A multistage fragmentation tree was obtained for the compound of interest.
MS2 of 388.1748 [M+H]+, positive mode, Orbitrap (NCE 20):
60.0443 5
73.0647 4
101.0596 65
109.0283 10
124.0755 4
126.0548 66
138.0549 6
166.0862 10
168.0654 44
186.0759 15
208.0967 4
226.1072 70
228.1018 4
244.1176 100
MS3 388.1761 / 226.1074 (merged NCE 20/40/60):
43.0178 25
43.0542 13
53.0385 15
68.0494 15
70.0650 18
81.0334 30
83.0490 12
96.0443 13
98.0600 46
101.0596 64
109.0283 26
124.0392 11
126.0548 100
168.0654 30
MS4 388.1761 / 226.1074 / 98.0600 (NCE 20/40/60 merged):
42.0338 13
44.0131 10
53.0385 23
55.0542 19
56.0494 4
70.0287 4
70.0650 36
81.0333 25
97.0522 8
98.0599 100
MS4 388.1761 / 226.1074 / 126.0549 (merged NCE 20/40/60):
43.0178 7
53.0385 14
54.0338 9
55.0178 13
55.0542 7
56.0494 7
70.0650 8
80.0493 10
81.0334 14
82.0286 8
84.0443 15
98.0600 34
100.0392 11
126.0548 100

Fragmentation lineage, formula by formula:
C21H26NO6+, minus C10H10O2 gives C11H16NO4+, minus C6H8O3 gives C5H8NO+
C21H26NO6+, minus C10H10O2 gives C11H16NO4+, minus C5H8O2 gives C6H8NO2+
FORMULA: C21H25NO6
CLASS: Organoheterocyclic compounds / Pyranodioxins
SMILES: CC(=O)NC1C(Oc2cccc3ccccc23)OC2COC(C)(C)OC2C1O
